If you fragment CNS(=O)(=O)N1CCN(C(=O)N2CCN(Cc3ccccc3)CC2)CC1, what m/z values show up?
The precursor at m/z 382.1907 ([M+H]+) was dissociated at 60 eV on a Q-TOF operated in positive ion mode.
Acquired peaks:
91.0549 100
85.0766 8
83.0611 6
149.0383 4
CCS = 184.2
